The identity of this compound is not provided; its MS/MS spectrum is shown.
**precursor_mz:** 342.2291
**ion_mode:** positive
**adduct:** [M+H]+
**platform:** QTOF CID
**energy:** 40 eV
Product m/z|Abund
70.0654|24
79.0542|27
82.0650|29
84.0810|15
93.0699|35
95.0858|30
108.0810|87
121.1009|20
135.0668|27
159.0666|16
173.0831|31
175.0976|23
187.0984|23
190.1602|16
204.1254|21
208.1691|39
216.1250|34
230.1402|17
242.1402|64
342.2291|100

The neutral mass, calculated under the [M+H]+ assumption, is 342.2291 - 1.0073 = 341.2218 Da.
Mass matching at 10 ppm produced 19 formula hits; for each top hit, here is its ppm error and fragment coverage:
C19H27N5O +0.8 ppm, 100%
C17H32N3O2P -4.1 ppm, 100%
C18H31NO5 +4.7 ppm, 95%
Rather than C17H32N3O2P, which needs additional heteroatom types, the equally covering C19H27N5O is selected (+0.8 ppm, RDBE 9).
Annotated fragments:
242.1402 C13H16N5+, loss of C6H12O
216.1250 C11H14N5+, loss of C8H14O
208.1691 C13H22NO+, loss of C6H6N4
173.0831 C9H9N4+, loss of C10H19NO
135.0668 C6H7N4+, loss of C13H21NO
108.0810 C7H10N+, loss of C12H18N4O
95.0858 C7H11+, loss of C12H17N5O
93.0699 C7H9+, loss of C12H19N5O
82.0650 C5H8N+, loss of C14H20N4O
Fragments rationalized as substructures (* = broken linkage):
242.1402 *CC(*)CN1CCC(Nc2ccc3nccn3n2)C1
216.1250 *CN1CCC(Nc2ccc3nccn3n2)C1
208.1691 *C1CCN(CC2CCC3(CCCC3)O2)C1
135.0668 *Nc1ccc2nccn2n1
Conclusion: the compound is c1cn2nc(NC3CCN(CC4CCC5(CCCC5)O4)C3)ccc2n1, formula C19H27N5O.
